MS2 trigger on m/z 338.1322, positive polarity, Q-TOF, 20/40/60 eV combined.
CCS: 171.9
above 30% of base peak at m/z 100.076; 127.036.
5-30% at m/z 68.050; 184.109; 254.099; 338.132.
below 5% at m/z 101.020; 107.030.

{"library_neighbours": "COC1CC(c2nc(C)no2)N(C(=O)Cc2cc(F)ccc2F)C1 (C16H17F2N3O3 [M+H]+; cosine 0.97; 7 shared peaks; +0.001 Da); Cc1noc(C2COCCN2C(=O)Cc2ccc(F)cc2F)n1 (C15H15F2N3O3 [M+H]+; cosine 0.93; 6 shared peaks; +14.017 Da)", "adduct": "[M+H]+", "neutral_mass": "337.1238", "formula": "C16H17F2N3O3", "precursor_ion": "C16H18F2N3O3+", "fragments": "254.099 C13H14F2NO2+; 127.036 C7H5F2+; 100.076 C5H10NO+", "name": "2-(2,4-difluorophenyl)-1-[(2R,4R)-4-methoxy-2-(3-methyl-1,2,4-oxadiazol-5-yl)pyrrolidin-1-yl]ethan-1-one", "smiles": "COC1CC(c2nc(C)no2)N(C(=O)Cc2ccc(F)cc2F)C1"}
